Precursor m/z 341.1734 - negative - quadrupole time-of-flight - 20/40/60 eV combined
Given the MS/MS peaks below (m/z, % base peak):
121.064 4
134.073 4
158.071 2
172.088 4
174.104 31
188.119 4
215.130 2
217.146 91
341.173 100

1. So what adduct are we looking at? [M-H]-
2. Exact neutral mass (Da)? 342.1804
3. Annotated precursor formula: C17H21N6O2-
4. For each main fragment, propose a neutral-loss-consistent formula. 217.146 C12H17N4-; 174.104 C10H12N3-; 134.073 C7H8N3-
5. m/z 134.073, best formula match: C7H8N3-
6. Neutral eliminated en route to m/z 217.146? C5H4N2O2
7. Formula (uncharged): C17H22N6O2
8. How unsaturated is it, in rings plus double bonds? 10
9. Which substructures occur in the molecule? amide, pyrrolidine, imidazole
10. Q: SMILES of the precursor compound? C1(c2n[nH]c(C3CN(C(=O)c4c[nH]c(=O)n4C)CC3C3CC3)n2)CC1
